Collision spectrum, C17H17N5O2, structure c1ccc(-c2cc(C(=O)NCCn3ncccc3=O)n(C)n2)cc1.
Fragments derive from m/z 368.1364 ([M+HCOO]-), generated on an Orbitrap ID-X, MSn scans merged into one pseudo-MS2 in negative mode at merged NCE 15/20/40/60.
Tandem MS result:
s [>30%]: 44.9977 / 95.0250 [C4H3N2O-]
m [5-30%]: 41.0031 [C2HO-] / 322.1302 [C17H16N5O2-]
w [<5%]: 41.9984 [CNO-] / 54.0348 [C3H4N-] / 67.0189 / 157.0773 [C10H9N2-]
